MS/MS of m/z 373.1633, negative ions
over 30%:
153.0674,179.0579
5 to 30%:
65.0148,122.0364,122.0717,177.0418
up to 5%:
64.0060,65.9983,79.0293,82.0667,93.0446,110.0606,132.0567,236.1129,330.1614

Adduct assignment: [M-H]-
What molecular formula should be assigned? C17H22N6O4
Predicted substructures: imide; nitrile; urea; pyrimidine
Canonical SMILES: Cn1c(NCCCN2C(=O)NC3(CCCC3)C2=O)c(C#N)c(=O)n(C)c1=O
MS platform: Bruker timsTOF Pro 2
Energy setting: 60 eV
Collision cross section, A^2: 184.8
